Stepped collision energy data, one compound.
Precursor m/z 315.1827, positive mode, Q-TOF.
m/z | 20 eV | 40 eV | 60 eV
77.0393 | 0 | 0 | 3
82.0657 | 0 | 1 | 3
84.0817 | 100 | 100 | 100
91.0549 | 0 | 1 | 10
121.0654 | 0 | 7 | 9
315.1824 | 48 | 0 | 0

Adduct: [M+H]+
Fragments: 91.0549 C7H7+; 84.0817 C5H10N+
Formula: C17H22N4O2
Name: N-[(3-methoxyphenyl)methyl]-1-(piperidin-3-yl)-1H-pyrazole-4-carboxamide
Smiles: COc1cccc(CNC(=O)c2cnn(C3CCCNC3)c2)c1
